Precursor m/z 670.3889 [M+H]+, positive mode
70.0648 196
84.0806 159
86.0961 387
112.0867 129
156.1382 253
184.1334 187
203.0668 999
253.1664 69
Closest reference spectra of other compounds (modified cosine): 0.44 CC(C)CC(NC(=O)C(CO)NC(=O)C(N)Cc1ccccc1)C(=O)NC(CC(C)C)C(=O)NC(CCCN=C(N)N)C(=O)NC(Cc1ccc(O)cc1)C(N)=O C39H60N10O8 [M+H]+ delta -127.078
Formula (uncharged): C35H49F2N7O4
What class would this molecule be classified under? Organic acids and derivatives > Carboxylic acids and derivatives > Amino acids, peptides, and analogues
Predicted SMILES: CCC(CC)(NC(=O)C(C)C)C(=O)NC(CCCN=C(N)N)C(=O)NC1(C(=O)NC(c2ccc(F)cc2)c2ccc(F)cc2)CCCC1
Which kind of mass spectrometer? Orbitrap ID-X
Which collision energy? NCE 45%
